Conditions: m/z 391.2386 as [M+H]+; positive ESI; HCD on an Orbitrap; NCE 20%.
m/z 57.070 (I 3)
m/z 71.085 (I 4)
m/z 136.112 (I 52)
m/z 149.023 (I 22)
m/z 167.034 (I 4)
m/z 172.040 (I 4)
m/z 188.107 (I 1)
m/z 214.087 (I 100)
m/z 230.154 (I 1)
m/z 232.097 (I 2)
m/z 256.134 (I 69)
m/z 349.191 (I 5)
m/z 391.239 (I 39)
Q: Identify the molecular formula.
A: C25H30N2O2
Q: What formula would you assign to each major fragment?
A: 349.191 C22H25N2O2+; 256.134 C16H18NO2+; 214.087 C13H12NO2+; 136.112 C9H14N+
Q: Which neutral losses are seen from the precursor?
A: C3H6 (propene) to 349.191
Q: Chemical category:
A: Phenylpropanoids and polyketides > Cinnamic acids and derivatives > Hydroxycinnamic acids and derivatives
Q: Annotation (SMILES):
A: CC(C)c1cc(C=C(C#N)C(=O)NCCCc2ccccc2)cc(C(C)C)c1O
